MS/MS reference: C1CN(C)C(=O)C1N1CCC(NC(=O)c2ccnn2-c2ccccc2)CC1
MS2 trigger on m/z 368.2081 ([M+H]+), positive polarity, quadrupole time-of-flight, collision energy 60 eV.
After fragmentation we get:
mz,intensity,formula
171.0556,999,C10H7N2O+
99.0921,296,C5H11N2+
116.0499,291,
110.0967,279,C7H12N+
127.0869,259,C6H11N2O+
98.0605,153,C5H8NO+
82.0657,128,C5H8N+
99.0682,105,
153.1028,98,C8H13N2O+
89.0389,96,
144.0447,90,
142.0529,83,C9H6N2+
